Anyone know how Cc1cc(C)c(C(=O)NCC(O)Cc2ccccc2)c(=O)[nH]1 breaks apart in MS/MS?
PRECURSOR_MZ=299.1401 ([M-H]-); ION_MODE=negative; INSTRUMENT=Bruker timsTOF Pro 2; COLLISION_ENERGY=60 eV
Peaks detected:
strong (>30%): 122.061 [C7H8NO-] 147.057 [C8H7N2O-]
medium (5-30%): 80.050 [C5H6N-] 91.055 [C7H7-] 104.050 [C7H6N-] 145.077 [C9H9N2-]
weak (<5%): 121.053 [C7H7NO-] 131.062 [C8H7N2-] 134.061 [C8H8NO-] 161.071 [C9H9N2O-] 179.082 [C9H11N2O2-]
